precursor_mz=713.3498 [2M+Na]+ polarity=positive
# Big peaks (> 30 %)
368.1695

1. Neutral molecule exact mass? 345.1801
2. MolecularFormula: C17H23N5O3
3. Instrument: Bruker timsTOF Pro 2
4. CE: 60 eV
5. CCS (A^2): 258.2
